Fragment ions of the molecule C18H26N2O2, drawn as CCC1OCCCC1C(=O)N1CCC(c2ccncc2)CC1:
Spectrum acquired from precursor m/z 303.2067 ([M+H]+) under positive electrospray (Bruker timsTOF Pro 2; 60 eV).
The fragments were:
mz,norm. int.,assignment
80.0505,30,C5H6N+
82.0661,10,C5H8N+
91.0552,10,C7H7+
92.0504,7,C6H6N+
93.0581,8,C6H7N+
106.0661,19,C7H8N+
117.0583,31,C8H7N+
118.0659,34,C8H8N+
120.0818,79,C8H10N+
130.0662,100,C9H8N+
132.0808,30,C9H10N+
143.0735,5,C10H9N+
144.0817,41,C10H10N+
146.0972,19,C10H12N+
163.1236,7,C10H15N2+
Collision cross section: 185.5
